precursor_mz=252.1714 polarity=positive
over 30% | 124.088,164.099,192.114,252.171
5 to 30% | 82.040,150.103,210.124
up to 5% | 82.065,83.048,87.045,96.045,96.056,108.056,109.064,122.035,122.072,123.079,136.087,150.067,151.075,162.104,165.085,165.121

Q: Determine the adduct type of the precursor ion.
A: [M+H]+
Q: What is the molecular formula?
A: C13H21N3O2
Q: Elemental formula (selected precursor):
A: C13H22N3O2+
Q: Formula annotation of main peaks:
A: 192.114 C10H14N3O+; 150.103 C8H12N3+; 124.088 C6H10N3+
Q: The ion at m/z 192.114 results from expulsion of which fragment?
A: C3H8O
Q: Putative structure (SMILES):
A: CC(C)OC1(c2nnc3n2CCCC3)CCOC1
Q: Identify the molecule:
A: 3-[3-(propan-2-yloxy)oxolan-3-yl]-5H,6H,7H,8H-[1,2,4]triazolo[4,3-a]pyridine
Q: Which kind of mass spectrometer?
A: Bruker timsTOF Pro 2
Q: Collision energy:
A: stepped 20/40/60 eV
Q: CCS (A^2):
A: 156.4
